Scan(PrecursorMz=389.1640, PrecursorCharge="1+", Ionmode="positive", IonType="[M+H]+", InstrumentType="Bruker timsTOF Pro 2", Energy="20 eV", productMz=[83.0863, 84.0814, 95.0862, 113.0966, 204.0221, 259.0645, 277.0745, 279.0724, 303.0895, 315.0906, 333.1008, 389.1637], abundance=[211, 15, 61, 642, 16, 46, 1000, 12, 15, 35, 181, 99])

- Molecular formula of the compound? C21H25ClN2O3
- Fragment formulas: 277.0745 C14H14ClN2O2+, 113.0966 C7H13O+, 83.0863 C6H11+
- Functional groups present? amide, benzene ring, pyridine, aryl chloride
- Assigned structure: CCN(C(=O)c1cccc(Oc2ccc(Cl)cc2)n1)C1CCOC(C)(C)C1
